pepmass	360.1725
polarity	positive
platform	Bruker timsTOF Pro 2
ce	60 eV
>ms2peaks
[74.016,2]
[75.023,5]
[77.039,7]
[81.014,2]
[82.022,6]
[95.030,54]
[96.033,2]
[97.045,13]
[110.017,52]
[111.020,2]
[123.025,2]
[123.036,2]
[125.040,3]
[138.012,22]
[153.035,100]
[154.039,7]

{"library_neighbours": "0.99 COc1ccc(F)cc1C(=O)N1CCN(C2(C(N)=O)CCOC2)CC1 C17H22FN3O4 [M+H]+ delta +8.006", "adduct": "[M+H]+", "candidate_formulas": "C13H30ClN3O4S (+1.9 ppm), C19H22FN3O3 (+2.0 ppm), C15H21N9S (+3.2 ppm), C24H22FNO (-9.2 ppm), C18H30ClNO2S (-9.3 ppm); 66 CHNOPSFCl formulas within 10 ppm", "formula": "C19H22FN3O3", "precursor_ion": "C19H23FN3O3+", "smiles": "CCc1nnc(C23CCCC2CN(C(=O)c2cc(F)ccc2OC)C3)o1"}
